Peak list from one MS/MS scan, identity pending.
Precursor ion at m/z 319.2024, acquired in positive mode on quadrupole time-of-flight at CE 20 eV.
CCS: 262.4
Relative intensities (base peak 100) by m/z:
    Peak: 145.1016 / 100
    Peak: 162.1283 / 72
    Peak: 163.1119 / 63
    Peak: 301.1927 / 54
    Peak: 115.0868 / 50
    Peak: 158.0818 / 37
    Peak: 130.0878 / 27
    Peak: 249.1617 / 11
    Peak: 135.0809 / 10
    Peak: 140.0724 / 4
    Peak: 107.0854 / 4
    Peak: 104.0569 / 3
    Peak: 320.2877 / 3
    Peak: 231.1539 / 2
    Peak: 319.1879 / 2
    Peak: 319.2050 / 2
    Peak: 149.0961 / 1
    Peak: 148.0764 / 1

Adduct [M+H]+ -> M = 319.2024 - 1.0073 = 318.1951 Da
Candidate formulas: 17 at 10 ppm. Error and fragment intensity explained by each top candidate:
C18H26N2O3 +2.5 ppm, 98%
C16H23FN6 -5.3 ppm, 71%
C12H27N6O2P +5.7 ppm, 77%
C11H23FN8O2 +7.3 ppm, 76%
C18H26N2O3 (+2.5 ppm, RDBE 7) gives the best fit to the product ions.
Formulas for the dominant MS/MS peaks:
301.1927 C18H25N2O2+, loss of water (H2O)
249.1617 C14H21N2O2+, loss of C4H6O
162.1283 C11H16N+, loss of C7H11NO3
158.0818 C7H12NO3+, loss of C11H15N
145.1016 C11H13+, loss of C7H14N2O3
140.0724 C7H10NO2+, loss of C11H17NO
130.0878 C6H12NO2+, loss of C12H15NO
115.0868 C5H11N2O+, loss of C13H16O2
107.0854 C8H11+, loss of C10H16N2O3
Candidate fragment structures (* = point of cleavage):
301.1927 *CC(NC(=O)C(C)C)C(=O)NC1CC(c2ccccc2C)C1
249.1617 *NC(CO)C(=O)NC1CC(c2ccccc2C)C1
162.1283 *NC1CC(c2ccccc2C)C1
158.0818 *C(=O)C(CO)NC(=O)C(C)C
So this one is (2S)-3-hydroxy-2-(2-methylpropanamido)-N-[(1r,3r)-3-(2-methylphenyl)cyclobutyl]propanamide, C18H26N2O3, with SMILES CC(C)C(=O)NC(CO)C(=O)NC1CC(c2ccccc2C)C1.
